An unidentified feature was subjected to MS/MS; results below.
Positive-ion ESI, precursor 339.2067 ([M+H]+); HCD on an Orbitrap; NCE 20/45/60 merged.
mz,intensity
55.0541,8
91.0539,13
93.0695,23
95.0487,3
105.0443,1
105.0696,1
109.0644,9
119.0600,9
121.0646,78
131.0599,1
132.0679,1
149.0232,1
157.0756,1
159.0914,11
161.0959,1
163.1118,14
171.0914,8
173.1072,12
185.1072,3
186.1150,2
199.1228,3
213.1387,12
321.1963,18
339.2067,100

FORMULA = C21H26N2O2
SMILES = CCC(O)c1nc2ccccc2n1CCCCOc1ccc(C)cc1
